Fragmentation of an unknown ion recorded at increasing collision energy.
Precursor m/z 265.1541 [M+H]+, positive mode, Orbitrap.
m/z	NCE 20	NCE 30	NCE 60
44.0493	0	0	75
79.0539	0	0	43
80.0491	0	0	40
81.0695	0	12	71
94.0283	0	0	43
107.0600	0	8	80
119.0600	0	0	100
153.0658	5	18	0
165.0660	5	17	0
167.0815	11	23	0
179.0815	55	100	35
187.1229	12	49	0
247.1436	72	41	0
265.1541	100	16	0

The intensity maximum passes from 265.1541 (C14H21N2O3+) at low energy to 119.0600 (C7H7N2+) at high energy.
1. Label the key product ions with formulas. 247.1436 C14H19N2O2+, 187.1229 C12H15N2+, 179.0815 C9H11N2O2+, 167.0815 C8H11N2O2+, 165.0660 C8H9N2O2+, 153.0658 C7H9N2O2+, 119.0600 C7H7N2+, 107.0600 C6H7N2+
2. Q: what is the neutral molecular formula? C14H20N2O3
3. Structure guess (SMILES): COC(=O)c1cccc(N(C)CC2CCCC2O)n1
